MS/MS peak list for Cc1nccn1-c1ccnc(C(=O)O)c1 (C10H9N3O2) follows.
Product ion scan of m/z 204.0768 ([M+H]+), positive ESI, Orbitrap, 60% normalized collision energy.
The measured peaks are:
78.0335,999 (C5H4N+) | 83.0600,920 (C4H7N2+) | 92.0492,418 | 65.0383,250 | 119.0601,235 | 51.0227,145 | 160.0868,80 (C9H10N3+) | 110.0598,68 | 118.0523,34 | 56.0492,25 | 135.0551,24
